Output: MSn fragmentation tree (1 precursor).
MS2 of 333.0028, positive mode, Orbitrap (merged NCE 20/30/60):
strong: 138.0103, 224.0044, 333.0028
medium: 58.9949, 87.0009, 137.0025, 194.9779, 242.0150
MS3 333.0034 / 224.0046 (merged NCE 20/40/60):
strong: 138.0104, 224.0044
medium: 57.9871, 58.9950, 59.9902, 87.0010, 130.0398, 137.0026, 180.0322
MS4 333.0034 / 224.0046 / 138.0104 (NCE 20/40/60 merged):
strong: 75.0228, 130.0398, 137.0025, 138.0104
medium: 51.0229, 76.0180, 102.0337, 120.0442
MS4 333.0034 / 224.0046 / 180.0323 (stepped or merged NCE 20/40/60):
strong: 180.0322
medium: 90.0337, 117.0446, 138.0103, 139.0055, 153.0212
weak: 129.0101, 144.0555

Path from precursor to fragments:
C14H10ClN4S2+, minus C5H3NS gives C9H7ClN3S+, minus CS gives C8H7ClN3+
1. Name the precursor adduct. [M+H]+
2. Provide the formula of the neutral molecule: C14H9ClN4S2
3. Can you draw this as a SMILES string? Clc1ccccc1-c1nnc2n1N=C(c1cccs1)CS2
